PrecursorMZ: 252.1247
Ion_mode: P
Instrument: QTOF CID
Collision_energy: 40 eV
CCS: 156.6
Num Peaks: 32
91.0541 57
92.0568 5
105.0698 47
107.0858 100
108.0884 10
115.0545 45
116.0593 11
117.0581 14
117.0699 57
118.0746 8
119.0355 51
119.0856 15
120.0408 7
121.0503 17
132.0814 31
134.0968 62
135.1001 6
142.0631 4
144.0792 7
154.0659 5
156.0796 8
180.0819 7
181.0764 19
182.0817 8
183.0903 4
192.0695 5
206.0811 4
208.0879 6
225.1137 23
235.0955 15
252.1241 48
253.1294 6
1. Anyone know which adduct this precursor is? [M+H]+
2. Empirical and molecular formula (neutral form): C14H13N5
3. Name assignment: 5-methyl-2-{1H-pyrazolo[3,4-d]pyrimidin-4-yl}-2,3-dihydro-1H-isoindole
4. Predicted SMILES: Cc1ccc2c(c1)CN(c1ncnc3[nH]ncc13)C2
